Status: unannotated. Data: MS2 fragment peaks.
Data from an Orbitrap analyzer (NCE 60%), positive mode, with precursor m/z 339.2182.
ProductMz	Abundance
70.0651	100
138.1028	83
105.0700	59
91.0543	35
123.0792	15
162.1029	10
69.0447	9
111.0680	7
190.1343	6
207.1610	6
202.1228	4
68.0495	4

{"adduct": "[M+H]+", "formula": "C20H26N4O", "smiles": "CC(C)c1nccc(NC2CCN(C(=O)CCc3ccccc3)C2)n1"}
